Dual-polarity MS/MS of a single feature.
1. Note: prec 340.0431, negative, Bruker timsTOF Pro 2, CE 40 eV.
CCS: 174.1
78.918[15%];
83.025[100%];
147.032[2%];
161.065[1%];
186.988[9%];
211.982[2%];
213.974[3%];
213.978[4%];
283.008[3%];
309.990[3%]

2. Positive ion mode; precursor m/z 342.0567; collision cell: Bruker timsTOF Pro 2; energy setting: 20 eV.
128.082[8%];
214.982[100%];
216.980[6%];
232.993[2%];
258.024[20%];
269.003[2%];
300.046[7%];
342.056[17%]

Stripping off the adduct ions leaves 341.0504 from 340.0431 as [M-H]-; 341.0494 from 342.0567 as [M+H]+.
Formula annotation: C12H16BrN5O2
Assigned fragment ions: from the [M+H]+ precursor, 300.046 C10H15BrN5O+; 258.024 C9H13BrN3O+; 214.982 C7H8BrN2O+; 128.082 C5H10N3O+
Any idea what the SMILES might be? Cc1nc(CN(C)C(=O)c2[nH]nc(C(C)C)c2Br)no1
